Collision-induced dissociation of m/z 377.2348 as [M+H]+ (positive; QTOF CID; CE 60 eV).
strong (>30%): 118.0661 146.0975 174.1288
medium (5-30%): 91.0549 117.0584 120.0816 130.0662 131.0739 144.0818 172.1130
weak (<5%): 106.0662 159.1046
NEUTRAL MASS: 376.2263
FRAGMENTS: 174.1288 C12H16N+; 146.0975 C10H12N+; 118.0661 C8H8N+
FORMULA: C23H28N4O
RDBE: 12
GROUPS: amide; tertiary amine; aniline nitrogen; nitrile; benzene ring; piperidine
NAME: N-(3-cyanophenyl)-2-[methyl({[2-(piperidin-1-yl)phenyl]methyl})amino]propanamide
SMILES: CC(C(=O)Nc1cccc(C#N)c1)N(C)Cc1ccccc1N1CCCCC1
